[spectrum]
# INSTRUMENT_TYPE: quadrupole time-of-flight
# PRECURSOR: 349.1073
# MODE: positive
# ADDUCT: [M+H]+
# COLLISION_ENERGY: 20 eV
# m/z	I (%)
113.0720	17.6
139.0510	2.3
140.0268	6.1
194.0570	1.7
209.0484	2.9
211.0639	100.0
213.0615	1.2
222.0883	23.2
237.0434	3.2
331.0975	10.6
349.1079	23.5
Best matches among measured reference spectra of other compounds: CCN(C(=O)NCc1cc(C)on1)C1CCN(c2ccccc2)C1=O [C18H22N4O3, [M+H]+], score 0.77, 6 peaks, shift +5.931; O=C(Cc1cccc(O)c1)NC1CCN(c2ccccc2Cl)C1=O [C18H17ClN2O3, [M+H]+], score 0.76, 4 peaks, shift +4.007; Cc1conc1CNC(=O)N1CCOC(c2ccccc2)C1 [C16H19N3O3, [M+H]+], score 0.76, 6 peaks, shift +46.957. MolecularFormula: C16H17ClN4O3. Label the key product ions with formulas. 331.0975 C16H16ClN4O2+; 211.0639 C10H12ClN2O+; 113.0720 C5H9N2O+. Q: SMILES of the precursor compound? Cc1cc(CNC(=O)NC2CCN(c3cccc(Cl)c3)C2=O)no1.
